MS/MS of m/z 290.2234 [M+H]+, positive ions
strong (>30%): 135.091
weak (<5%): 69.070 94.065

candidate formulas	C14H28FN3O2 (-1.5 ppm), C17H27N3O (+2.5 ppm), C15H32NO2P (-3.3 ppm), C16H32ClNO (-3.9 ppm)
formula	C17H27N3O
fragments	135.091 C8H11N2+
smiles	Cn1ncc2c1CCCC2NC(=O)C1CCCC(C)(C)C1
instrument	Orbitrap ID-X
collision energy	NCE 45
